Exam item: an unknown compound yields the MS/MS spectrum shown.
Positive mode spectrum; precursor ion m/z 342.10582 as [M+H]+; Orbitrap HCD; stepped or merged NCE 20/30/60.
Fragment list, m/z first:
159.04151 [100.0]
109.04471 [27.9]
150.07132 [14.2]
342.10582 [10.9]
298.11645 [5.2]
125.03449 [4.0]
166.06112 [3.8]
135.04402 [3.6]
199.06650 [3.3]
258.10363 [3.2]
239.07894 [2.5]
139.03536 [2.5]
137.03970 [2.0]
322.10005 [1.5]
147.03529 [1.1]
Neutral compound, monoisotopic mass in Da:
341.0987
Q: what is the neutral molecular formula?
C15H14F3N3O3
Proposed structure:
CN(Cc1ccccc1C(F)(F)F)C(=O)Cn1cc(C(=O)O)cn1
